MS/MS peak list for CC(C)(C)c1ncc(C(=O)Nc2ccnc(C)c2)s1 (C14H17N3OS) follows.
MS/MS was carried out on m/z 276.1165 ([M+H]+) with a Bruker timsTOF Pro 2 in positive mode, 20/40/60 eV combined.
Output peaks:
83.9906 45
109.0769 4
110.0609 53
135.0560 4
140.0538 29
168.0487 17
276.1172 100
Collision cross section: 173.0
